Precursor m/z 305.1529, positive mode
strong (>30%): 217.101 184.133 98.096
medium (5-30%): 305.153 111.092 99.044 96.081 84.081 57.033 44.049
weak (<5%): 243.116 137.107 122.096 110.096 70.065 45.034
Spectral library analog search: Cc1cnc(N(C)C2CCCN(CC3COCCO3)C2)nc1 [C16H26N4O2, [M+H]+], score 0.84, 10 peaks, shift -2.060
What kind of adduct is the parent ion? [M+H]+
Monoisotopic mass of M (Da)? 304.1457
Q: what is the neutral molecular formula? C13H24N2O4S
Which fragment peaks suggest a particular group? 84.081 = tetrahydropyridinium (piperidine type)
Q: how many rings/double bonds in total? 3
Deduced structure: O=S(=O)(NC1CCCN(CC2COCCO2)C1)C1CC1
Compound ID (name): N-{1-[(1,4-dioxan-2-yl)methyl]piperidin-3-yl}cyclopropanesulfonamide
Instrument: Orbitrap ID-X
Which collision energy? 45% (normalized)
